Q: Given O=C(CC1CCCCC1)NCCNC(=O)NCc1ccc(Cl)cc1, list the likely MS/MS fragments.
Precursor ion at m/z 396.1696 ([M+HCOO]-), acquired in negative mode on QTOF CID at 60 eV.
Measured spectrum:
strong | 183.150 [C10H19N2O-]
medium | 140.108 [C8H14NO-]; 154.124 [C9H16NO-]; 166.124 [C10H16NO-]
weak | 123.083 [C8H11O-]; 181.135 [C10H17N2O-]
